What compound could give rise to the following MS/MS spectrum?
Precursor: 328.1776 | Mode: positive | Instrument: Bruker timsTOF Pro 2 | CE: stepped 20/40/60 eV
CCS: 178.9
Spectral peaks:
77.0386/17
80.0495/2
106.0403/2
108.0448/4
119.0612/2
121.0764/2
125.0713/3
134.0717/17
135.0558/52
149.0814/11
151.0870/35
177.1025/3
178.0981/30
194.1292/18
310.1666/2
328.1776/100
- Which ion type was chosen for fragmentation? [M+H]+
- Write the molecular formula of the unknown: C17H21N5O2
- Structural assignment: COc1ccnc(N2CCN(C(=O)c3cc(C4CC4)[nH]n3)CC2)c1
